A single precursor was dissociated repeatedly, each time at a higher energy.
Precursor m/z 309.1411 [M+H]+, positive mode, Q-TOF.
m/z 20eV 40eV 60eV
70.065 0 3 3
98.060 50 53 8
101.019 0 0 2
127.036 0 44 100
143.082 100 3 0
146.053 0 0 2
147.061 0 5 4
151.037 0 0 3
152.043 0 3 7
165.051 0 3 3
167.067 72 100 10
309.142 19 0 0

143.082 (C6H11N2O2+) rules the low-energy spectrum, and 127.036 (C7H5F2+) rules the high-energy one.
{"fragments": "167.067 C10H9F2+, 143.082 C6H11N2O2+, 127.036 C7H5F2+, 98.060 C5H8NO+", "formula": "C16H18F2N2O2", "smiles": "O=C1CCCC(C(=O)NC2CCCc3c(F)cc(F)cc32)N1", "name": "(2R)-N-[(1R)-5,7-difluoro-1,2,3,4-tetrahydronaphthalen-1-yl]-6-oxopiperidine-2-carboxamide"}
